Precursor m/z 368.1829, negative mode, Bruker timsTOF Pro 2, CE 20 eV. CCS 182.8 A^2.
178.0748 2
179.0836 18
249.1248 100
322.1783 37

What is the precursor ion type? [M+HCOO]-. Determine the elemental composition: C16H25N3O4. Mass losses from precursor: CH2O2 (formic acid from the adduct) to 322.1783. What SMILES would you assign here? CNC(=O)CC1(O)CCCN(C(=O)c2c(C)noc2C(C)C)C1.
